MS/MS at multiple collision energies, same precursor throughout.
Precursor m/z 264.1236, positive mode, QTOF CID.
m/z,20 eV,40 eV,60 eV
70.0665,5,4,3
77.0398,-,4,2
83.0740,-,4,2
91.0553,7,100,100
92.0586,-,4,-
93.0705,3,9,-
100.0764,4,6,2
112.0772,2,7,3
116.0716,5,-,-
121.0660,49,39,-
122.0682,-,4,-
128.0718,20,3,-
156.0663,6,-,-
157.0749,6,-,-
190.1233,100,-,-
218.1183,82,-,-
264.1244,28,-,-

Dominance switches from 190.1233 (C12H16NO+) to 91.0553 (C7H7+) across the collision energy range.
1. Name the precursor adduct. [M+H]+
2. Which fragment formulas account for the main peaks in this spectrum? 218.1183 C13H16NO2+, 190.1233 C12H16NO+, 128.0718 C6H10NO2+, 121.0660 C8H9O+, 91.0553 C7H7+
3. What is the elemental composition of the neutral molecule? C14H17NO4
4. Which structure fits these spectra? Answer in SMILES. Cc1ccccc1OCC(=O)N1CCCC1C(=O)O
5. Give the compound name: (2R)-1-[2-(2-methylphenoxy)acetyl]pyrrolidine-2-carboxylic acid
